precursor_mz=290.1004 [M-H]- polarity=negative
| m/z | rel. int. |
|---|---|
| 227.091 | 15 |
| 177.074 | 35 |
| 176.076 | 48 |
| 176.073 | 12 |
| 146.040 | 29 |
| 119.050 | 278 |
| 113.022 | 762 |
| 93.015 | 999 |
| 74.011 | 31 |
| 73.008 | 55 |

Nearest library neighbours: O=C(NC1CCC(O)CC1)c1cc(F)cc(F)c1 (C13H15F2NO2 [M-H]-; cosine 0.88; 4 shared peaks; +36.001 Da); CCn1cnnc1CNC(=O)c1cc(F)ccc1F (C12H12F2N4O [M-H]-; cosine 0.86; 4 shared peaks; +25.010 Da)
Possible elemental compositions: C16H15F2NO2 (+2.0 ppm), C10H17N3O7 (+3.5 ppm), C8H19F2N3O4S (+4.3 ppm), C8H20ClF2N5S (-6.6 ppm), C9H12F3N7O (+7.3 ppm); 31 CHNOPSFCl formulas within 10 ppm
Anyone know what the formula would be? C16H15F2NO2
Fragment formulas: 119.050 C8H7O-, 113.022 C6H3F2-, 93.015 C6H2F-
Which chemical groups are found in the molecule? amide, phenol, benzene ring, aryl fluoride
Connectivity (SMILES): O=C(NCCCc1ccc(O)cc1)c1ccc(F)cc1F
What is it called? 2,4-difluoro-N-[3-(4-hydroxyphenyl)propyl]benzamide
Which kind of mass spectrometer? Bruker timsTOF Pro 2
CE: 40 eV
Collision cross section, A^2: 162.5
